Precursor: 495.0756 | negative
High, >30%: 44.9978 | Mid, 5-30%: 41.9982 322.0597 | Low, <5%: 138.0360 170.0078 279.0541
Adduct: [M+HCOO]-
Formula: C20H14F4N4O2S
Fragments: 138.0360 C7H5FNO-; 41.9982 CNO-
Name: N-desmethyl enzalutamide
Smiles: O=C(N)c1ccc(N2C(=S)N(c3ccc(C#N)c(C(F)(F)F)c3)C(=O)C2(C)C)cc1F
Instrument: Orbitrap ID-X
Collision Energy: NCE 60
